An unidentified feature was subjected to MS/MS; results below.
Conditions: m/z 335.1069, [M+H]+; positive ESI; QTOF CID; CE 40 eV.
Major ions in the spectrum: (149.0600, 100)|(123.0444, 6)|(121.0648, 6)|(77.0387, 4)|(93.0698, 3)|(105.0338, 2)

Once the [M+H]+ adduct is accounted for, M = 335.1069 - 1.0073 = 334.0996 Da.
90 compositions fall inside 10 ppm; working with C16H18N2O4S (+2.7 ppm; RDBE 9).
Assign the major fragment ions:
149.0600 C9H9O2+, loss of C7H10N2O2S
123.0444 C7H7O2+, loss of C9H12N2O2S
121.0648 C8H9O+, loss of C8H10N2O3S
77.0387 C6H5+, loss of C10H14N2O4S; phenyl
Fragment-to-structure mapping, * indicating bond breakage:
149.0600 *Cc1ccc2c(c1)OCCO2
It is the C16H18N2O4S compound drawn as Cc1csc(=O)n1CCC(=O)NCc1ccc2c(c1)OCCO2.
